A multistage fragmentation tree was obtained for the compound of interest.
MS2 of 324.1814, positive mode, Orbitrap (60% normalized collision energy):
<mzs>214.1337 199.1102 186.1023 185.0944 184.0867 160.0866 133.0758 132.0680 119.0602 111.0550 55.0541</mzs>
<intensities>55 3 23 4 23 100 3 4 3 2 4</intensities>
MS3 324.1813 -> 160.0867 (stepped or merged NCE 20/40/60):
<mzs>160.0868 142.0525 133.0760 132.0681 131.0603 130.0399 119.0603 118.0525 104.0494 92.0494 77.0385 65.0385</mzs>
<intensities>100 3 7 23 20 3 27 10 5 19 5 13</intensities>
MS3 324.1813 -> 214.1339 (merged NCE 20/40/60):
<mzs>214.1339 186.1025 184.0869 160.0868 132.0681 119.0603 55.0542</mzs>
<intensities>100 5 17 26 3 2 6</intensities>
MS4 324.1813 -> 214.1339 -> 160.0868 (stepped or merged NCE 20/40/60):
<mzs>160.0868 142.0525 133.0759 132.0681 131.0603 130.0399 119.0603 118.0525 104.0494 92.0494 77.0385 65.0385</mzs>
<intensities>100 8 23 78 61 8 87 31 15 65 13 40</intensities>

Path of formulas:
C18H22N5O+ -(C9H12N2O)-> C9H10N3+
C18H22N5O+ -(C5H6N2O)-> C13H16N3+ -(C4H6)-> C9H10N3+
adduct	[M+H]+
formula	C18H21N5O
name	1-methyl-2-(3-{[(6-methylpyridazin-3-yl)oxy]methyl}pyrrolidin-1-yl)-1H-1,3-benzodiazole
smiles	Cc1ccc(OCC2CCN(c3nc4ccccc4n3C)C2)nn1
